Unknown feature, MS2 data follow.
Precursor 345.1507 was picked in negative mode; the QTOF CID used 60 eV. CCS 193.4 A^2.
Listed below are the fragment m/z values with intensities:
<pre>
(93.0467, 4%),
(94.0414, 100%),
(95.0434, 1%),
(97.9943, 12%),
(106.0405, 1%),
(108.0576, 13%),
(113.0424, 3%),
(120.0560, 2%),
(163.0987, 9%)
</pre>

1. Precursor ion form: [M-H]-
2. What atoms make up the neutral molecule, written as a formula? C16H22N6OS
3. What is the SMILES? CCC(C)c1csc(NC(=O)N2CCN(c3cnccn3)CC2)n1
